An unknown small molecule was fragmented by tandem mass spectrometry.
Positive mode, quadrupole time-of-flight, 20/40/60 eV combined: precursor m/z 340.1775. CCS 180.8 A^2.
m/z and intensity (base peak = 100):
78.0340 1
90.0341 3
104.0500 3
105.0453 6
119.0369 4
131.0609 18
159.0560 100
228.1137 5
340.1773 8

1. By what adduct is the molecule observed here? [M+H]+
2. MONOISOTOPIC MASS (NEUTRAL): 339.1695
3. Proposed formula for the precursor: C18H22N5O2+
4. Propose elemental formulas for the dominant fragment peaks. 228.1137 C13H14N3O+; 159.0560 C9H7N2O+; 131.0609 C8H7N2+; 105.0453 C6H5N2+
5. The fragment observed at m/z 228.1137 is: C13H14N3O+
6. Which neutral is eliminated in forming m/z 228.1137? C5H8N2O
7. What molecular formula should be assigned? C18H21N5O2
8. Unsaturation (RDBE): 11
9. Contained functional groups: amide, pyridine, pyrrolidine, imidazole
10. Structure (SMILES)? Cc1nc(C(=O)N2CCCC2c2noc(C(C)C)n2)c2ccccn12
